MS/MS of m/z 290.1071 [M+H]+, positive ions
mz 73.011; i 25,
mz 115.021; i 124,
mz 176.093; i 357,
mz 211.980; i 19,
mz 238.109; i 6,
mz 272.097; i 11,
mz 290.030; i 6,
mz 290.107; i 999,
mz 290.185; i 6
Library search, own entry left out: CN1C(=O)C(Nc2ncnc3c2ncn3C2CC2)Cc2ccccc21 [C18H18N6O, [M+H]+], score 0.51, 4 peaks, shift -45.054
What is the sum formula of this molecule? C13H15N5OS
Which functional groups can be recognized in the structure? amide; thioether; pyridine
Candidate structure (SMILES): Cc1nc(-c2ccnc(NC(=O)CC3CSC3)c2)n[nH]1
Instrument: Orbitrap ID-X
Which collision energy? NCE 20
